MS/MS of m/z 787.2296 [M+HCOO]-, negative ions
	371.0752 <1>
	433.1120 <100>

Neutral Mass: 742.2320
Formula: C33H42O19
Fragments: 433.1120 C21H21O10-
Groups: phenol, alcohol, glycoside, benzene ring
Smiles: CC1OC(OCC2OC(Oc3c(-c4ccc(OCCO)c(OCCO)c4)oc4cc(OCCO)cc(O)c4c3=O)C(O)C(O)C2O)C(O)C(O)C1O
Name: Troxerutin
Instrument: Orbitrap ID-X
Collision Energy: NCE 20%
